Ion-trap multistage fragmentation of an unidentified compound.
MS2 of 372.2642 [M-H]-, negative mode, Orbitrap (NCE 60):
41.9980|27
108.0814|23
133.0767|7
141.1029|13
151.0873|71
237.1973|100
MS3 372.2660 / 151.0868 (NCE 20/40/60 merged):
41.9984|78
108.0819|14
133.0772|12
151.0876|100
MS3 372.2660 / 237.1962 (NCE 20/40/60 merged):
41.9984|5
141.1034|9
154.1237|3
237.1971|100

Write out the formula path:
C22H34N3O2-, minus C14H23NO gives C8H11N2O-
C22H34N3O2-, minus C8H9NO gives C14H25N2O-
FORMULA	C22H35N3O2
SMILES	Cc1[nH]c(C(=O)N2CCC(CC(=O)NC3CCCCCC3)CC2)c(C)c1C
NAME	N-cycloheptyl-2-[1-(3,4,5-trimethyl-1H-pyrrole-2-carbonyl)piperidin-4-yl]acetamide
